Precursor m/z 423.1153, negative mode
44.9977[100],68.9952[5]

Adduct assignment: [M+HCOO]-. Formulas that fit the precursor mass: C11H19ClN8O5 (+1.1 ppm), C17H16F6N2O (+1.1 ppm), C13H27FO7S2 (-3.0 ppm), C15H21F6O2P (-3.3 ppm), C13H19FN4O8 (-4.2 ppm); 71 CHNOPSFCl formulas within 5 ppm. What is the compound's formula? C17H16F6N2O. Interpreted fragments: 68.9952 CF3-. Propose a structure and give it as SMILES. OC(c1cc(C(F)(F)F)nc2c(C(F)(F)F)cccc12)C1CCCCN1. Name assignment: mefloquine. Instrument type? Orbitrap ID-X. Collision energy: NCE 60.
